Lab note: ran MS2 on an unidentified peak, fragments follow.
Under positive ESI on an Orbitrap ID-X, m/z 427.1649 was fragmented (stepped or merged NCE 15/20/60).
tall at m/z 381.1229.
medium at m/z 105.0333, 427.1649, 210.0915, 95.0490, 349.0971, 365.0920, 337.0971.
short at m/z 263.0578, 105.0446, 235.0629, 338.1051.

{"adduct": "[M+H]+", "precursor_ion": "C26H23N2O4+", "diagnostic_ions": "105.0333 = benzoyl", "formula": "C26H22N2O4", "rdbe": "17", "smiles": "c1cccc(C(=O)c2c(C(=O)OCC)nn(-c3cccc(OC)c3)c2-c2ccccc2)c1"}
